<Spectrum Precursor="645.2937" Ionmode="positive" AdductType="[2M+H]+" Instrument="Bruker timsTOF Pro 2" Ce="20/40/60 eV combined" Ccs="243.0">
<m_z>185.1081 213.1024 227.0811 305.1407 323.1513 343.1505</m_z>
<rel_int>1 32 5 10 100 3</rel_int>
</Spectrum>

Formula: C18H18N4O2
Rdbe: 12
Groups: amide, benzene ring, pyridine, pyrazole
Smiles: Cc1cc(C)n(Cc2cccc(C(=O)Nc3cnccc3O)c2)n1
